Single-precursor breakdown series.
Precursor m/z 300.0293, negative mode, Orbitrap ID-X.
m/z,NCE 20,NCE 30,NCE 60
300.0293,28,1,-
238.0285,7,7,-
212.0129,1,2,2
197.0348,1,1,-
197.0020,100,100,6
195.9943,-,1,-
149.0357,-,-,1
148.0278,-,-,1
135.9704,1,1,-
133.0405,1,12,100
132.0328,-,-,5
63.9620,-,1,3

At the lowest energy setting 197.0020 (C7H5N2O3S-) is the base peak; at the highest, 133.0405 (C7H5N2O-) is.
1. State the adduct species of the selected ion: [M-H]-
2. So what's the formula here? C10H11N3O6S
3. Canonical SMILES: O=C(O)C(CO)NS(=O)(=O)c1ccc2[nH]c(=O)[nH]c2c1
